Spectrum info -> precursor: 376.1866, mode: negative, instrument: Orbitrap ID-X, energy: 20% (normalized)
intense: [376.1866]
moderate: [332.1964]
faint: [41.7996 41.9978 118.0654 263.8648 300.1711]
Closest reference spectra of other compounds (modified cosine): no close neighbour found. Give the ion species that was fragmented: [M-H]-. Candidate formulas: C22H32ClNS (-1.4 ppm), C19H27N3O5 (-3.2 ppm), C19H33ClFNOS (-4.4 ppm), C11H28FN5O8 (+4.5 ppm); 31 CHNOPSFCl formulas within 5 ppm. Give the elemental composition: C19H27N3O5. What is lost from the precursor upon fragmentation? CO2 (carbon dioxide) to 332.1964. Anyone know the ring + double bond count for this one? 8. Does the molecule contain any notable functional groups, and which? carboxylic acid; amide; methoxy; urea; benzene ring; piperidine. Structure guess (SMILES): COc1cc(C(=O)O)ccc1CCNC(=O)C1CCN(C(=O)N(C)C)CC1.
